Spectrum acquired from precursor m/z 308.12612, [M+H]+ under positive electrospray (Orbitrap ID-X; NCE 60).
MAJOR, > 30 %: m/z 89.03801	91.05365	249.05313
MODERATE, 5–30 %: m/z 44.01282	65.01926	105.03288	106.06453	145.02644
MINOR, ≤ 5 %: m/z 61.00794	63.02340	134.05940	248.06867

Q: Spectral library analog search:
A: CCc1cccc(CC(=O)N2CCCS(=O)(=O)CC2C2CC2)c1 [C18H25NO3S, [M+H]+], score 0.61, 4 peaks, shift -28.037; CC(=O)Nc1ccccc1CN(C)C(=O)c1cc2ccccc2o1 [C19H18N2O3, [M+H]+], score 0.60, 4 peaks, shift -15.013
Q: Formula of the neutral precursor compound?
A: C14H17F4NO2
Q: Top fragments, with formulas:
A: 249.05313 C11H9F4O2+, 91.05365 C7H7+, 89.03801 C7H5+
Q: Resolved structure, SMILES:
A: CC(C)NC(=O)c1ccc(COCC(F)(F)C(F)F)cc1
